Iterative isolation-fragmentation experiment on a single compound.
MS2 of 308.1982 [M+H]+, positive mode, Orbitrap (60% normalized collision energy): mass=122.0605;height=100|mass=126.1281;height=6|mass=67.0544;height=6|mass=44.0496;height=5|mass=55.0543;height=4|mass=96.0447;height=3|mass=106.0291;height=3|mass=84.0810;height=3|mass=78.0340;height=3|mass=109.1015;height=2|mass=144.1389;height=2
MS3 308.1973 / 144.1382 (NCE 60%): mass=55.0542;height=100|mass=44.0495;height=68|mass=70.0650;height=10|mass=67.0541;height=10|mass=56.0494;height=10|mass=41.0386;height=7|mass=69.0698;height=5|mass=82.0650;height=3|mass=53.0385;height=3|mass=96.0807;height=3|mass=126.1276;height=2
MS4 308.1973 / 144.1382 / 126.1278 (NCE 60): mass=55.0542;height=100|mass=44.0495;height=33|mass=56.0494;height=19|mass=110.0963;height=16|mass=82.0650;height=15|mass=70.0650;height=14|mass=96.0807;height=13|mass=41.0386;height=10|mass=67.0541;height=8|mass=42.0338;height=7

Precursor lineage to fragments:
C16H26N3O3+, minus C8H8N2O2 gives C8H18NO+, minus H2O gives C8H16N+
What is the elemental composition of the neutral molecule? C16H25N3O3. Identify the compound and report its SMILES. CC1(C)CC(O)CCN(C(=O)NCc2ccc(OC)cn2)C1.
